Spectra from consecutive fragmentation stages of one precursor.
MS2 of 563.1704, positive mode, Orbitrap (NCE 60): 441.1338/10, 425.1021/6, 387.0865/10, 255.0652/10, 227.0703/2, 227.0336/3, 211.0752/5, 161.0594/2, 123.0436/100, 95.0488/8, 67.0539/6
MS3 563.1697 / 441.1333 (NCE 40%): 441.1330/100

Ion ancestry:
C34H27O8+, minus C7H6O2 gives C27H21O6+
ADDUCT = [M+H]+
FORMULA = C34H26O8
CLASS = Phenylpropanoids and polyketides > 2-arylbenzofuran flavonoids
NP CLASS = Shikimates and Phenylpropanoids; Isoflavonoids
SMILES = CC1=CC2c3c(O)cc(-c4cc5ccc(O)cc5o4)cc3OC3(c4ccc(O)cc4O)Oc4cc(O)ccc4C(C1)C23
NAME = Albanol A
